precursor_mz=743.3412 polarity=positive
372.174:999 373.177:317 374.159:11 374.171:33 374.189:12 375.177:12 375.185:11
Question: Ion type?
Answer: [2M+H]+
Question: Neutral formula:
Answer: C20H25N3O2S
Question: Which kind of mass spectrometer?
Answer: Bruker timsTOF Pro 2
Question: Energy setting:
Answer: 20 eV
Question: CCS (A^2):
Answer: 264.2
